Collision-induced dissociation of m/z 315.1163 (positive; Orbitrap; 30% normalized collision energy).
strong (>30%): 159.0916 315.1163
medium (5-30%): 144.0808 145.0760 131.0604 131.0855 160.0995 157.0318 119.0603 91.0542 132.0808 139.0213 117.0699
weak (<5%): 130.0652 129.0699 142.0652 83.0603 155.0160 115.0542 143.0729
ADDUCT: [M+H]+
FORMULA: C17H18N2O2S
FRAGMENTS: 160.0995 C10H12N2+; 159.0916 C10H11N2+; 157.0318 C7H9O2S+; 145.0760 C9H9N2+; 144.0808 C10H10N+; 131.0604 C8H7N2+; 119.0603 C7H7N2+; 91.0542 C7H7+
SMILES: c1ccc(C(=NNS(=O)(=O)c2ccc(C)cc2)C2CC2)cc1
